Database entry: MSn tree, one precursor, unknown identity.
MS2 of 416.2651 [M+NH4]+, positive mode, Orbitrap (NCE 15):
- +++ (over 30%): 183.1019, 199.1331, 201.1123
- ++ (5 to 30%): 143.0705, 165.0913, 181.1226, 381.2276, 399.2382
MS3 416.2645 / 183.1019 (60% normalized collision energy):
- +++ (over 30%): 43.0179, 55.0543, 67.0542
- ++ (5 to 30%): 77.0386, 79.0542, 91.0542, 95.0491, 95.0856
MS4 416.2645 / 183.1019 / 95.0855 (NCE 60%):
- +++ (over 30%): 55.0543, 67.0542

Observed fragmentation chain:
C21H38NO7+, minus C11H23NO4 gives C10H15O3+, minus C3H4O3 gives C7H11+
- Write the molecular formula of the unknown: C21H34O7
- Inferred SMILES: CCC(CC1CCC(C(C)C(=O)O)O1)OC(=O)C(C)C1CCC(CC(C)=O)O1
